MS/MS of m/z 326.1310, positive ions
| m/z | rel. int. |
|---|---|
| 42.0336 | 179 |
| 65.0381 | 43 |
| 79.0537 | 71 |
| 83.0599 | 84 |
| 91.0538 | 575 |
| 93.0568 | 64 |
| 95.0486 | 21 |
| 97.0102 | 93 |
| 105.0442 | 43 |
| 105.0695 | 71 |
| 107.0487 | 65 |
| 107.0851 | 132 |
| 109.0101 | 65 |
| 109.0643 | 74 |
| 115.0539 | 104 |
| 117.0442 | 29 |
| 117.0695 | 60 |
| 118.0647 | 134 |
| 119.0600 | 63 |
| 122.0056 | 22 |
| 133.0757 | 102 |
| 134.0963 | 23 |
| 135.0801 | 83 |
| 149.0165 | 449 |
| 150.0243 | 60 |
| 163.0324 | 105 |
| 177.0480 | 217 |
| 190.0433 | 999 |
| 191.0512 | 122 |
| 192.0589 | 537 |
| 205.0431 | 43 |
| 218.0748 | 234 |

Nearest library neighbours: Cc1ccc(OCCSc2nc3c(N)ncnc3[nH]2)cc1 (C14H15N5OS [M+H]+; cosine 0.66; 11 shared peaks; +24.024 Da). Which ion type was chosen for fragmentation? [M+H]+. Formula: C18H19N3OS. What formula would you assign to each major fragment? 218.0748 C11H12N3S+, 192.0589 C9H10N3S+, 191.0512 C9H9N3S+, 190.0433 C9H8N3S+, 135.0801 C9H11O+, 115.0539 C9H7+, 107.0851 C8H11+, 91.0538 C7H7+. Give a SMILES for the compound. c1ccc(OCCSc2nnc(C)n2-c2ccccc2)c(C)c1. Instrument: Orbitrap ID-X. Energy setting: NCE 60.
